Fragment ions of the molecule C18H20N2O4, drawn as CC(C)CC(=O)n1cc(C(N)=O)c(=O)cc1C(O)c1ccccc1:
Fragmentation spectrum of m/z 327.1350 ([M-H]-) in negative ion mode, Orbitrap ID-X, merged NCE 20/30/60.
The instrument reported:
94.0296, 64; 101.0607, 13; 119.0249, 74; 137.0355, 50; 221.0924, 13; 225.0662, 86; 243.0763, 68; 327.1327, 100
